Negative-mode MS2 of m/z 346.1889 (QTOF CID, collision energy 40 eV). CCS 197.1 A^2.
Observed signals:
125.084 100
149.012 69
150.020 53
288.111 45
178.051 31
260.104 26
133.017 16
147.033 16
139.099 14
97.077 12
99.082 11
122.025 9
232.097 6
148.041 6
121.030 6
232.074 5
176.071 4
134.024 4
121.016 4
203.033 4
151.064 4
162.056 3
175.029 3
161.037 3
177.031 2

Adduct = [M-H]-
Formula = C17H25N5O3
Rdbe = 8
Groups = amide, benzene ring
Name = 2-(5-tert-butyl-1H-1,2,3,4-tetrazol-1-yl)-N-(3,4-diethoxyphenyl)acetamide
Smiles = CCOc1ccc(NC(=O)Cn2nnnc2C(C)(C)C)cc1OCC
